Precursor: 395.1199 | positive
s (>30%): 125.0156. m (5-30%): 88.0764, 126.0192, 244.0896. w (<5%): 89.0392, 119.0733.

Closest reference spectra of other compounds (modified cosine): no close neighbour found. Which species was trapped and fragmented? [M+H]+. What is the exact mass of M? 394.1118. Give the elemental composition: C19H23ClN2O3S. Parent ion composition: C19H24ClN2O3S+. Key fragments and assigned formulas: 125.0156 C7H6Cl+, 119.0733 C8H9N+, 88.0764 C4H10NO+. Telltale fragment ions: 125.0156 = chlorobenzyl. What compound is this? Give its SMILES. O=S(=O)(Cc1cccc(Cl)c1)NCC(c1ccccc1)N1CCOCC1. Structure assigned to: 1-(3-chlorophenyl)-N-[2-(morpholin-4-yl)-2-phenylethyl]methanesulfonamide. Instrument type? Bruker timsTOF Pro 2. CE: 40 eV. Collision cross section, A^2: 184.9.
